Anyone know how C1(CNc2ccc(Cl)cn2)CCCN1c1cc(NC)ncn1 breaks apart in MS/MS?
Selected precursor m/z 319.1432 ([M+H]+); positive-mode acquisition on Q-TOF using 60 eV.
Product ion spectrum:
[81.045,1.000], [83.061,0.118], [84.081,0.102], [108.056,0.119], [109.064,0.170], [111.995,0.247], [137.082,0.327], [149.083,0.391], [149.096,0.160], [163.098,0.716], [164.118,0.112], [191.130,0.637]
